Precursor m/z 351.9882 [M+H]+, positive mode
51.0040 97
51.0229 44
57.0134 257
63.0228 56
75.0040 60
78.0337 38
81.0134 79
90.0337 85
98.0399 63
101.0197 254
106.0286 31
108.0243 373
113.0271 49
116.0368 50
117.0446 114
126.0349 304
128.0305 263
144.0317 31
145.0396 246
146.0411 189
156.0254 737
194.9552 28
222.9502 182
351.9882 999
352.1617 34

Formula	C14H8BrF2N3O
Fragments	222.9502 C8H4BrN2O+, 156.0254 C7H4F2NO+, 145.0396 C8H5N2O+, 117.0446 C7H5N2+, 108.0243 C6H3FN+
Smiles	Nc1ccc(F)c(C(=O)c2c[nH]c3ncc(Br)cc23)c1F
Instrument	Orbitrap ID-X, MSn scans merged into one pseudo-MS2
Collision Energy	stepped or merged NCE 20/40/45/60
